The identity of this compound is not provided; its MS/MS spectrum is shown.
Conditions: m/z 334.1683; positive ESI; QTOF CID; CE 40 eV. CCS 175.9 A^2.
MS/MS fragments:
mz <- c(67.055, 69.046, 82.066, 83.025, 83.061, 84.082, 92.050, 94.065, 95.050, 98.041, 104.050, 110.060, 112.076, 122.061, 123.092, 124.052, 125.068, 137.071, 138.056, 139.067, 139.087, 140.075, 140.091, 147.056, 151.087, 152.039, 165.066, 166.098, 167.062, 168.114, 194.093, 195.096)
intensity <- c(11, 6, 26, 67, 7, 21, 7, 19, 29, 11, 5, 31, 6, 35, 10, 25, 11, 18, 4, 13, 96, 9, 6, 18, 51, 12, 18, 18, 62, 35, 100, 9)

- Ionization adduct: [M+H]+
- Neutral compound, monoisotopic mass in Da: 333.1601
- Formula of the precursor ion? C16H21FN5O2+
- Fragmentation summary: 194.093 C9H12N3O2+; 168.114 C8H14N3O+; 167.062 C8H8FN2O+; 151.087 C8H11N2O+; 139.087 C7H11N2O+; 122.061 C7H8NO+; 110.060 C6H8NO+; 95.050 C6H7O+
- Suggest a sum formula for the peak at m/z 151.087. C8H11N2O+
- Seeing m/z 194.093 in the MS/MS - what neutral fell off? C7H9FN2
- What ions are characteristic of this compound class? 84.082 = tetrahydropyridinium (piperidine type)
- Write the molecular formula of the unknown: C16H20FN5O2
- Determine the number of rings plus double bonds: 9
- Predicted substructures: urea, pyridine, piperidine, aryl fluoride
- Structure, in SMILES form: Cc1noc(C2CCCN(C(=O)NC(C)c3ccncc3F)C2)n1
